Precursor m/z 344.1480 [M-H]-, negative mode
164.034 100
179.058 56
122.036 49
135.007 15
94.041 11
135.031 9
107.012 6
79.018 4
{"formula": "C15H19N7O3", "smiles": "Cc1nn(C)cc1NC(=O)CCn1cnc2c1c(=O)n(C)c(=O)n2C", "name": "N-(1,3-dimethyl-1H-pyrazol-4-yl)-3-(1,3-dimethyl-2,6-dioxo-2,3,6,7-tetrahydro-1H-purin-7-yl)propanamide", "instrument": "Bruker timsTOF Pro 2", "collision_energy": "60 eV", "ccs": "187.7"}
